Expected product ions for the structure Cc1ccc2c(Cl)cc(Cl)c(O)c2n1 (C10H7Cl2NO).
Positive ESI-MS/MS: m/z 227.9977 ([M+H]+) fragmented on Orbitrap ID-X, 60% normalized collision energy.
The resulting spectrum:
164.0263 100 C9H7ClN+
193.0292 87 C10H8ClNO+
165.0341 55 C9H8ClN+
227.9984 50 C10H8Cl2NO+
129.0572 48 C9H7N+
102.0462 22
128.0494 19 C9H6N+
179.0135 15 C9H6ClNO+
